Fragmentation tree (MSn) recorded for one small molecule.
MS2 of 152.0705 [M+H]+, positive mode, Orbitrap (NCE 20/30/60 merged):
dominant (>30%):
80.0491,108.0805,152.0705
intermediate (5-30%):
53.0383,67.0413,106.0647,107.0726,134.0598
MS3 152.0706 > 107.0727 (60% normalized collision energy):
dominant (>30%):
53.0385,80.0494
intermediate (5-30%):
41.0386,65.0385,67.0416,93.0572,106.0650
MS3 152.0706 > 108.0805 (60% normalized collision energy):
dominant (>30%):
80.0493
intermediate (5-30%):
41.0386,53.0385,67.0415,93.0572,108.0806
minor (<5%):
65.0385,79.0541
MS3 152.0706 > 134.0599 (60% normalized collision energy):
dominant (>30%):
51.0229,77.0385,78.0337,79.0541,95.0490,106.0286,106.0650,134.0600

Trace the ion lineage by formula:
C8H10NO2+ -(CHO2)-> C7H9N+
C8H10NO2+ -(CO2)-> C7H10N+
C8H10NO2+ -(H2O)-> C8H8NO+
Formula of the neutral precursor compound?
C8H9NO2
Deduced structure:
O=C(O)c1cc2n(c1)CCC2
